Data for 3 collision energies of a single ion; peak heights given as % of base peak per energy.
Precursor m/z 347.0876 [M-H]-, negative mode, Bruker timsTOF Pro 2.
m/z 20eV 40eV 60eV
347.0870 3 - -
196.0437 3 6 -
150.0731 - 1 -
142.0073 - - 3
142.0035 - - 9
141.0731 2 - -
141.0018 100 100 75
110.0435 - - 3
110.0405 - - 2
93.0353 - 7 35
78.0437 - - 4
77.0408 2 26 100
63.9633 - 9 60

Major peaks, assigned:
141.0018 C6H5O2S-; 63.9633 O2S-
Formula:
C17H17FN2O3S
SMILES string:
C=CCN(CC(=O)Nc1cccc(F)c1)S(=O)(=O)c1ccccc1
